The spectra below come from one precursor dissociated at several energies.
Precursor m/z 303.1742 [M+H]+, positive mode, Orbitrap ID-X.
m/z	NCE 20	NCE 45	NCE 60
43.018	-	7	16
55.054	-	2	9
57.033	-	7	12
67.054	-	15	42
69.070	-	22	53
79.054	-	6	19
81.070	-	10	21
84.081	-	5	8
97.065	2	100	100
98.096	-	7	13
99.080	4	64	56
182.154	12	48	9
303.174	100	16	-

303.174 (C14H27N2O3S+) rules the low-energy spectrum, and 97.065 (C6H9O+) rules the high-energy one.
Fragments	182.154 C11H20NO+; 99.080 C6H11O+; 98.096 C6H12N+; 97.065 C6H9O+; 81.070 C6H9+; 79.054 C6H7+; 69.070 C5H9+; 67.054 C5H7+
Formula	C14H26N2O3S
Smiles	O=S(=O)(NC1CCN(CC2CCOCC2)CC1)C1CC1
